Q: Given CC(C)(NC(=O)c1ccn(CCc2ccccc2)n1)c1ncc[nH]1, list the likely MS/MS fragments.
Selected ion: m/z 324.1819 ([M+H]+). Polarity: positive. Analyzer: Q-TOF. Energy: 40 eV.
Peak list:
69.045|63 (C3H5N2+) / 105.070|186 (C8H9+) / 109.076|999 (C6H9N2+) / 131.050|34 / 199.087|346 (C12H11N2O+)
